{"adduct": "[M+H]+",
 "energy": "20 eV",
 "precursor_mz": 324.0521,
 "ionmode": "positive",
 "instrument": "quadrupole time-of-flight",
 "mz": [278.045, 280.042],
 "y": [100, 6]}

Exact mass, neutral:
323.0439
Which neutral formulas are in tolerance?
C10H6F5N5O2 (+2.0 ppm), C12H12F3NO4S (+2.8 ppm), C15H9ClF3N3 (+3.4 ppm), C7H10F5N5O2S (-8.4 ppm), C13H3F2N9 (-9.7 ppm); 84 CHNOPSFCl formulas within 10 ppm
Which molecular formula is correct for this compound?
C12H12F3NO4S
NEUTRAL_LOSSES:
CH2O2 (formic acid (or H2O + CO)) to 278.045
Which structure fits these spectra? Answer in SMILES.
O=C(O)C1CCCN1S(=O)(=O)c1cccc(C(F)(F)F)c1
